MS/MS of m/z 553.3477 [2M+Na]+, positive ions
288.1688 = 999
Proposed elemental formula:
C14H23N3O2
Precursor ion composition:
C28H46N6NaO4+
Determine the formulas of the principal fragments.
288.1688 C14H23N3NaO2+
Note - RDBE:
5
Instrument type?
Bruker timsTOF Pro 2
Which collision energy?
20/40/60 eV combined
CCS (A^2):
252.3
